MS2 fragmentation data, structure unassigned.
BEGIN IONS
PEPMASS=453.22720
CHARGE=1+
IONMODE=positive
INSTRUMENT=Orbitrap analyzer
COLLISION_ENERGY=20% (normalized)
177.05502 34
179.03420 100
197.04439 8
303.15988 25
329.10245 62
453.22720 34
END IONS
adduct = [M+H]+
formula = C27H32O6
smiles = C=C(C)C(CC=C(C)C)Cc1c(O)cc(OC)c2c1OC(c1ccc(O)cc1OC)CC2=O
name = (2S)-2'-methoxykurarinone
main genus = Sophora
